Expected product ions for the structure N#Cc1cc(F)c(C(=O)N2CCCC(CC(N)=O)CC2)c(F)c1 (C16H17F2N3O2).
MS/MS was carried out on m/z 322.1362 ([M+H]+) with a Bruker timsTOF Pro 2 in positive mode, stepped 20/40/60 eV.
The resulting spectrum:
# MZ	Height	ion
88.019	4
123.081	4
138.015	8	C7H2F2N+
166.010	100	C8H2F2NO+
261.084	31	C14H11F2N2O+
305.110	40	C16H15F2N2O2+
322.136	4	C16H18F2N3O2+
CCS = 171.8
